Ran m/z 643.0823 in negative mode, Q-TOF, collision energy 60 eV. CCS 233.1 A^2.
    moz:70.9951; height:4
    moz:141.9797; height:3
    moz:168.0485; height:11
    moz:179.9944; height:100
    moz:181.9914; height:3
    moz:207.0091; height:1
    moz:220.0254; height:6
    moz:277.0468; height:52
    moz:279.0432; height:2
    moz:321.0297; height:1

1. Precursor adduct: [2M-H]-
2. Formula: C14H14N2O3S2
3. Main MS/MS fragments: 179.9944 C8H6NS2-
4. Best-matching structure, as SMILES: C1CC(C(=O)O)N(C(=O)c2sc(-c3cccs3)nc2C)C1
